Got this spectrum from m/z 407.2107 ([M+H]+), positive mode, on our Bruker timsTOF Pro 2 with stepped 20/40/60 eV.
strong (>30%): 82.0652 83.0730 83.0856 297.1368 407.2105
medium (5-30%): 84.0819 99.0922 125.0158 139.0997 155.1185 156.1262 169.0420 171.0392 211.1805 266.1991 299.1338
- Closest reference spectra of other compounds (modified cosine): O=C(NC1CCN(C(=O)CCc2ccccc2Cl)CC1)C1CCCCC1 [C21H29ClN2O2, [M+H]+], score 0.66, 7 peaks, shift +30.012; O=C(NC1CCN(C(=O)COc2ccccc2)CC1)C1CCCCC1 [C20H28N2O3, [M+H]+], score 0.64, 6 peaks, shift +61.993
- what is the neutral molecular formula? C22H31ClN2O3
- Assigned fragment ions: 297.1368 C15H22ClN2O2+; 84.0819 C5H10N+; 83.0856 C6H11+; 83.0730 C5H9N+; 82.0652 C5H8N+
- What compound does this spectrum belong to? N-{1-[2-(4-chloro-2-methylphenoxy)propanoyl]piperidin-4-yl}cyclohexanecarboxamide
- Which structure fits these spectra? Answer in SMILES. Cc1cc(Cl)ccc1OC(C)C(=O)N1CCC(NC(=O)C2CCCCC2)CC1
